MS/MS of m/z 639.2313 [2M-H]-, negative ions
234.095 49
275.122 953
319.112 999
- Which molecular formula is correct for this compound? C16H20N2O3S
- Functional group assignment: carboxylic acid, amide, thiazole
- Name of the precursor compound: 2-{[(adamantan-1-yl)formamido]methyl}-1,3-thiazole-4-carboxylic acid
- Any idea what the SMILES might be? O=C(O)c1csc(CNC(=O)C23CC4CC(CC(C4)C2)C3)n1
- MS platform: Bruker timsTOF Pro 2
- Energy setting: 40 eV
- Collision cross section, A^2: 250.7
